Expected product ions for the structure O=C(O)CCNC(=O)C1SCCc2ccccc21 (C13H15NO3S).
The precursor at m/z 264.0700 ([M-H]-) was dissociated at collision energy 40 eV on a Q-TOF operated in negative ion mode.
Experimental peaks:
s [over 30%]: m/z 88.040 149.043
m [5 to 30%]: m/z 115.055
